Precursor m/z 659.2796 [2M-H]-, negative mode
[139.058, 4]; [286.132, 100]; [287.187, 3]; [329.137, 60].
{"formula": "C15H18N6O3", "smiles": "NC(=O)c1ncn(C2CCCN(C(=O)Cc3cncc(O)c3)C2)n1", "instrument": "Bruker timsTOF Pro 2", "collision_energy": "40 eV", "ccs": "242.6"}
